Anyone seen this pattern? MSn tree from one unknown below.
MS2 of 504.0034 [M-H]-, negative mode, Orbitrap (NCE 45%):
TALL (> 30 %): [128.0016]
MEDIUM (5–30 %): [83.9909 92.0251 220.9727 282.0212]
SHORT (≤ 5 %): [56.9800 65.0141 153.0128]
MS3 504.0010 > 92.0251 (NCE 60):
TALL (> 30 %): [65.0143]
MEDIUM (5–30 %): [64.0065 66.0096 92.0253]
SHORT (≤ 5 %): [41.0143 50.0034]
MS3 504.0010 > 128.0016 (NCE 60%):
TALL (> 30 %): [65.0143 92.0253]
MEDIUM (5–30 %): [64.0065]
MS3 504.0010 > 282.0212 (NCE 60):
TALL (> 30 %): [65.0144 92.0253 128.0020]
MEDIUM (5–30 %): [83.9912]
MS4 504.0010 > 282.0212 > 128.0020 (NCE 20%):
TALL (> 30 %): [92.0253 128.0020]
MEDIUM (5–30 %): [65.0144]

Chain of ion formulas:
C17H11Cl2F3N7O2S- -(C13H9Cl2F3N4O2S)-> C4H2N3-
C17H11Cl2F3N7O2S- -(C13H8ClF3N4O2S)-> C4H3ClN3-
1. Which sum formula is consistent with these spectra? C17H12Cl2F3N7O2S
2. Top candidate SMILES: CC(NC(=O)c1ncnc(N)c1Cl)c1ncc(C(=O)Nc2cc(C(F)(F)F)c(Cl)cn2)s1
